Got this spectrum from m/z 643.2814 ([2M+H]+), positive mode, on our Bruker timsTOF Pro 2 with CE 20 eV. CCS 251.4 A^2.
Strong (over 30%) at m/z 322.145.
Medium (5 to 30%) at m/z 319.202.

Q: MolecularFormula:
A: C20H19NO3
Q: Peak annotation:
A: 322.145 C20H20NO3+
